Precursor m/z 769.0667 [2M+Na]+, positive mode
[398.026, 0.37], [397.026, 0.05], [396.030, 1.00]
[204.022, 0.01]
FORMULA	C16H12ClN5O2S
PRECURSOR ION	C32H24Cl2N10NaO4S2+
INSTRUMENT	Bruker timsTOF Pro 2
COLLISION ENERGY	stepped 20/40/60 eV
CCS	257.2
